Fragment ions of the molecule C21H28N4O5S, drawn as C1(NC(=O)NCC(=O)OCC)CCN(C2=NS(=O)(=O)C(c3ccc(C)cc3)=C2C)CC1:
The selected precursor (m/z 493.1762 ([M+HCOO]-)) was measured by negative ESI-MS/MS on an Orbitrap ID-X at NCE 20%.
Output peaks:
# m/z	INTENSITY	annotation
44.998	0.70	CHO2-
337.168	0.11
401.131	1.00	C19H21N4O4S-
493.179	0.03
